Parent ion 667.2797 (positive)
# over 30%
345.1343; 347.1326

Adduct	[2M+Na]+
Formula	C17H23ClN2O2
Instrument	Bruker timsTOF Pro 2
Collision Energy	60 eV
Ccs	252.5
